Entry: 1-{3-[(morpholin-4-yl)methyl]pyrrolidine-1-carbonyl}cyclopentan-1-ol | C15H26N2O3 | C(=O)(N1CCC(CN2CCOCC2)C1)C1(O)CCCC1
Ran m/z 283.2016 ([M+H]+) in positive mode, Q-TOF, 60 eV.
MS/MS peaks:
70.067 37 C4H8N+
84.082 121 C5H10N+
85.066 57 C5H9O+
95.050 181 C6H7O+
100.077 999 C5H10NO+
CCS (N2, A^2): 162.6
